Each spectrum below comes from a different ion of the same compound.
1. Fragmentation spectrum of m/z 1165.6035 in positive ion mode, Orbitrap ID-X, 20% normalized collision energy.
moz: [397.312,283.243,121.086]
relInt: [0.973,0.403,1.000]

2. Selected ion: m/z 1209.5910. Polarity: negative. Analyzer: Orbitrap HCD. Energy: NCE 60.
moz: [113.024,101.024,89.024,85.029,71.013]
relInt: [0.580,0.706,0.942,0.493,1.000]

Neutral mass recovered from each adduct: 1164.5962 from 1165.6035 as [M+H]+; 1164.5928 from 1209.5910 as [M+HCOO]-.
FORMULA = C56H92O25
FRAGMENTS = from the [M+HCOO]- precursor, 113.024 C5H5O3-; 101.024 C4H5O3-; 89.024 C3H5O3-; 85.029 C4H5O2-; 71.013 C3H3O2-
NAME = Glyco-diosgenin
SMILES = C1C2OC3(CCC(C)CO3)C(C)C2C2(C)CCC3C(CC=C4CC(OCCC(COC5OC(CO)C(OC6OC(CO)C(O)C(O)C6O)C(O)C5O)COC5OC(CO)C(OC6OC(CO)C(O)C(O)C6O)C(O)C5O)CCC43C)C12
